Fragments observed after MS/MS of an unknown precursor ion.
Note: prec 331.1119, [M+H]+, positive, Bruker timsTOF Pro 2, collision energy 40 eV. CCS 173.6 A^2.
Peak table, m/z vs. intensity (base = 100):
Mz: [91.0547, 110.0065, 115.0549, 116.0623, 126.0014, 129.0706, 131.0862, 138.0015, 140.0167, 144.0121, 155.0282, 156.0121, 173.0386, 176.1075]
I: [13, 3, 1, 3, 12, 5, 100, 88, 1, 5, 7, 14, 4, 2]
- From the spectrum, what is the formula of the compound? C17H18N2O3S
- Propose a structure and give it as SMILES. O=C(O)c1csc(CCNC(=O)C2CCc3ccccc3C2)n1
- Exam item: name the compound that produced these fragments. 2-{2-[(1,2,3,4-tetrahydronaphthalen-2-yl)formamido]ethyl}-1,3-thiazole-4-carboxylic acid
